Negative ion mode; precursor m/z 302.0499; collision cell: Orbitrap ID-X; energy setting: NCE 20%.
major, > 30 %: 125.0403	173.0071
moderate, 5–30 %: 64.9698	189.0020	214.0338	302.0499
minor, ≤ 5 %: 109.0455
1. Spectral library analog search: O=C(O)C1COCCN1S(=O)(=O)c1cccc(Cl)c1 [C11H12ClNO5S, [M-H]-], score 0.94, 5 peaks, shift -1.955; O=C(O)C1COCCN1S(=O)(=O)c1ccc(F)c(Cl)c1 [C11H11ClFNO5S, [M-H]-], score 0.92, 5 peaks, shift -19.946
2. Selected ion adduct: [M-H]-
3. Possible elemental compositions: C10H16F3NO2S2 (-0.9 ppm), C12H14FNO5S (-1.6 ppm), C16H9N5S (-2.3 ppm), C13H15F2NOS2 (+2.9 ppm); 24 CHNOPSFCl formulas within 5 ppm
4. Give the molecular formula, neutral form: C12H14FNO5S
5. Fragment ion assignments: 214.0338 C9H9FNO2S-, 64.9698 HO2S-
6. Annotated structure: Cc1cc(F)cc(S(=O)(=O)N2CCOCC2C(=O)O)c1
